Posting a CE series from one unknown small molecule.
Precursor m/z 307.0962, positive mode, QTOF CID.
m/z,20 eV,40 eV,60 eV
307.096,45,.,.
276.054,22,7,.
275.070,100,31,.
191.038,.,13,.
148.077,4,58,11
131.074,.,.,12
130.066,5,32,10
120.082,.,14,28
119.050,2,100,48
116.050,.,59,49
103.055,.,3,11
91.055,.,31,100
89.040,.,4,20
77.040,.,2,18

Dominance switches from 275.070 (C13H12ClN4O+) to 91.055 (C7H7+) across the collision energy range.
Q: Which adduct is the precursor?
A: [M+H]+
Q: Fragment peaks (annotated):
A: 276.054 C13H11ClN3O2+; 275.070 C13H12ClN4O+; 148.077 C9H10NO+; 131.074 C9H9N+; 130.066 C9H8N+; 120.082 C8H10N+; 119.050 C8H7O+; 116.050 C8H6N+
Q: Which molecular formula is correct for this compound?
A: C14H15ClN4O2
Q: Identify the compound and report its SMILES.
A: CNC(=O)c1cccc(CNc2nc(OC)ncc2Cl)c1
